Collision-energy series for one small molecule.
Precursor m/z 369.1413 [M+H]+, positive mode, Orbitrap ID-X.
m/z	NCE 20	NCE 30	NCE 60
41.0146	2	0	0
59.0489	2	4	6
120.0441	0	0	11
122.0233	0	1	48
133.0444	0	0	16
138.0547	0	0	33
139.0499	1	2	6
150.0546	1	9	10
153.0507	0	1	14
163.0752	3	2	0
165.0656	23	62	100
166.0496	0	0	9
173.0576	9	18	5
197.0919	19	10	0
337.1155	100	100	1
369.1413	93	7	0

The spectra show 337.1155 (C17H16F3N2O2+) as the strongest signal at low energy, with 165.0656 (C8H9N2O2+) taking its place at high energy.
{"fragments": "337.1155 C17H16F3N2O2+; 197.0919 C9H13N2O3+; 173.0576 C9H8F3+; 165.0656 C8H9N2O2+; 153.0507 C9H7F2+; 138.0547 C7H8NO2+; 133.0444 C9H6F+; 122.0233 C6H4NO2+", "formula": "C18H19F3N2O3", "smiles": "COCCn1cc(C(=O)NC(C)c2cccc(C(F)(F)F)c2)ccc1=O"}
